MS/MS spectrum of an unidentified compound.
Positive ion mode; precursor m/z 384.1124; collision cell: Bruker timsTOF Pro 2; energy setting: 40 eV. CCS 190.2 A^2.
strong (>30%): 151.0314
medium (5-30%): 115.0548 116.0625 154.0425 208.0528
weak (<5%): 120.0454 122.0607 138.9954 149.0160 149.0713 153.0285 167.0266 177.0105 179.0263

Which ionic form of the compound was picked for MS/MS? [M+H]+. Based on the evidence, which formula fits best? C20H18ClN3O3. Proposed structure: COc1ccccc1-c1noc(C2CC(=O)N(C)C2c2cccc(Cl)c2)n1. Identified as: 5-(3-chlorophenyl)-4-[3-(2-methoxyphenyl)-1,2,4-oxadiazol-5-yl]-1-methylpyrrolidin-2-one.
